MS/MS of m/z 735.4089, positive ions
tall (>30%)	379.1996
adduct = [2M+Na]+
neutral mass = 356.2100
formula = C21H28N2O3
fragments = 379.1996 C21H28N2NaO3+
instrument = Bruker timsTOF Pro 2
collision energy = 60 eV
ccs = 266.8
